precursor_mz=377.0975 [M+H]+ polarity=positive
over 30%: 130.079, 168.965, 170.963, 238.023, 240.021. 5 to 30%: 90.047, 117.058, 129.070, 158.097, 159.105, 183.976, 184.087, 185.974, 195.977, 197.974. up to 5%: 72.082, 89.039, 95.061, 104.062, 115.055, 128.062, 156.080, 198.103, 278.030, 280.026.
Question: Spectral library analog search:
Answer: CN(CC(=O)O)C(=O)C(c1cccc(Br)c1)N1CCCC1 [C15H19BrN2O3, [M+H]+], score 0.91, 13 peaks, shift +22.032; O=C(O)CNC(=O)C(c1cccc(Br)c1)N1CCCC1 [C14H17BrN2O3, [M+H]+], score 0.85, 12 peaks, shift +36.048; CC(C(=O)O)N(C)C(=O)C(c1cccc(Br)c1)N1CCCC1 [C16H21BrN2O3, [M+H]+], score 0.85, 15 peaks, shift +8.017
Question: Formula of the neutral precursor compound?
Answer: C17H21BrN4O
Question: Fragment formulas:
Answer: 278.030 C12H13BrN3+, 238.023 C11H13BrN+, 198.103 C12H12N3+, 195.977 C8H7BrN+, 183.976 C7H7BrN+, 168.965 C7H6Br+, 159.105 C11H13N+, 158.097 C11H12N+
Question: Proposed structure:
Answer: Cc1cc(NC(=O)C(c2cccc(Br)c2)N2CCCC2)n(C)n1
Question: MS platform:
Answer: Bruker timsTOF Pro 2
Question: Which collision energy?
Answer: 60 eV
Question: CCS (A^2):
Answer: 179.1
